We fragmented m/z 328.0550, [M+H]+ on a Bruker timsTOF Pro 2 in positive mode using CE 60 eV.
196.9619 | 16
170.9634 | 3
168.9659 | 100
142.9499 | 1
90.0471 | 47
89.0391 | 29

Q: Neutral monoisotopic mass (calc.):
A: 327.0470
Q: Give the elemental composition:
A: C14H18BrNO3
Q: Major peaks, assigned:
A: 168.9659 C7H6Br+, 90.0471 C7H6+, 89.0391 C7H5+
Q: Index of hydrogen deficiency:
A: 6
Q: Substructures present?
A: amide, alcohol, methoxy, benzene ring, pyrrolidine, aryl bromide
Q: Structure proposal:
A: COC1CC(CO)N(C(=O)c2cc(Br)ccc2C)C1
